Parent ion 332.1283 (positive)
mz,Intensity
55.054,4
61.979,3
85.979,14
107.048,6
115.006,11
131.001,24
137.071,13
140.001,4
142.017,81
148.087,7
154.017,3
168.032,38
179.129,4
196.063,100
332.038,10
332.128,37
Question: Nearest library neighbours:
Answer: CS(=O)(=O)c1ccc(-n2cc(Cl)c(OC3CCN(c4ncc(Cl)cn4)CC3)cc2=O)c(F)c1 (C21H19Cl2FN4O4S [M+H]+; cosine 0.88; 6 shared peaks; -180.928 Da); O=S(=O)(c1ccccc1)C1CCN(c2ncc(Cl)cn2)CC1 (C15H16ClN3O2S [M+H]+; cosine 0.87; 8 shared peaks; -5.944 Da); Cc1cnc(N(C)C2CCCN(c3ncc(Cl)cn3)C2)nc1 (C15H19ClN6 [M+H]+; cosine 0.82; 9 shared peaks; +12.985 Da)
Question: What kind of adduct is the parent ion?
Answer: [M+H]+
Question: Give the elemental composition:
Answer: C16H18ClN5O
Question: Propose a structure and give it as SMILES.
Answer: O=c1ccc(C2CC2)nn1C1CCN(c2ncc(Cl)cn2)CC1
Question: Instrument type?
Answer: Orbitrap ID-X, MSn scans merged into one pseudo-MS2
Question: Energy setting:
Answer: NCE 20/30/40/60 merged
